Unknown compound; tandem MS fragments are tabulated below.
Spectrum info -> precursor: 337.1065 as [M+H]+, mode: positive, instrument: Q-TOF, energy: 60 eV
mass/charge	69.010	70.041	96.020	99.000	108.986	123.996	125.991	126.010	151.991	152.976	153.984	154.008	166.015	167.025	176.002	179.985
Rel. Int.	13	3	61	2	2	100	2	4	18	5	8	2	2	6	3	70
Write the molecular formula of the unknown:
C15H17ClN4O3
Groups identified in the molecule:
ester, amide, methoxy, benzene ring, aryl chloride
Identify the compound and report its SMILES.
COC(=O)c1cc(NC(=O)c2ncn(C(C)(C)C)n2)ccc1Cl
